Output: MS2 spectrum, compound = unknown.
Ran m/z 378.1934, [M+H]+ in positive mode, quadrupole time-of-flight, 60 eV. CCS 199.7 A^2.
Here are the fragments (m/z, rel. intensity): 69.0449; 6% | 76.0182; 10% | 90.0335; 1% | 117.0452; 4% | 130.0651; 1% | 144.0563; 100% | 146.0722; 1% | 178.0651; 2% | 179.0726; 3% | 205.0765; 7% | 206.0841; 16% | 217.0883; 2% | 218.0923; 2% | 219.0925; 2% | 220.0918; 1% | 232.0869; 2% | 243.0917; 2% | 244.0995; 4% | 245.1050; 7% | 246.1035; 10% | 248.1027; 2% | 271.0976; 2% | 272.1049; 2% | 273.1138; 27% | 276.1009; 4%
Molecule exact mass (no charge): 377.1852
Ion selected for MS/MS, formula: C21H24N5O2+
Major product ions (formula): 273.1138 C17H13N4+, 246.1035 C16H12N3+, 206.0841 C14H10N2+, 205.0765 C14H9N2+, 144.0563 C8H6N3+, 76.0182 C5H2N+, 69.0449 C3H5N2+
Peak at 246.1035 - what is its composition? C16H12N3+
What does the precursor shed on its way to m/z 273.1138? C4H11NO2
Best-fit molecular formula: C21H23N5O2
Total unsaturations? 13
List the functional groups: amide; tertiary amine; benzene ring; pyridine; morpholine; pyrazole
SMILES: c1(C(=O)Nc2cc(CN3CCOCC3)ccc2C)cc(-n2cccn2)ccn1
